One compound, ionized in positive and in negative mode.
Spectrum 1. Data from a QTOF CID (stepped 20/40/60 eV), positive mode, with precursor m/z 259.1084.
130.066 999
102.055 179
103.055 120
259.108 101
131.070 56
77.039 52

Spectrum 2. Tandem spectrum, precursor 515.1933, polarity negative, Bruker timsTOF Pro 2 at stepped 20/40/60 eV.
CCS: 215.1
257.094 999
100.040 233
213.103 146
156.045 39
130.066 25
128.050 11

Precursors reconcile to 258.1011 from 259.1084 as [M+H]+; 258.1003 from 515.1933 as [2M-H]-.
formula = C14H14N2O3
fragments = from the [2M-H]- precursor, 257.094 C14H13N2O3-, 213.103 C13H13N2O-, 156.045 C10H6NO-, 100.040 C4H6NO2-
smiles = O=C(O)C1CN(C(=O)Cc2c[nH]c3ccccc23)C1
